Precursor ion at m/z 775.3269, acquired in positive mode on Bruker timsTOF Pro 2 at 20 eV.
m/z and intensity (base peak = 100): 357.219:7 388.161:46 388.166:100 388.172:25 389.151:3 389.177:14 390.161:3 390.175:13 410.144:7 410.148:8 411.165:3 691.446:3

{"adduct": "[2M+H]+", "formula": "C18H24F3N3OS"}
